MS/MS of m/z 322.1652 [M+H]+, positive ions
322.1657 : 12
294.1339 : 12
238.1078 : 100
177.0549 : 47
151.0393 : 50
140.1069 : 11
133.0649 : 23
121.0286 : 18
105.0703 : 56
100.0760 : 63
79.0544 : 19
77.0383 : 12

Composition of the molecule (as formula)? C17H23NO5. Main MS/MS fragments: 238.1078 C12H16NO4+, 105.0703 C8H9+, 100.0760 C5H10NO+. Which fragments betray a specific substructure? 100.0760 = methylene-morpholinium; 77.0383 = phenyl. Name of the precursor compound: 4-(2-hydroxy-3-{8-oxa-5-azaspiro[3.5]nonan-5-yl}propoxy)benzoic acid. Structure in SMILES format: O=C(O)c1ccc(OCC(O)CN2CCOCC23CCC3)cc1. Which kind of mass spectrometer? Bruker timsTOF Pro 2. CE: 40 eV. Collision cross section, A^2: 178.4.
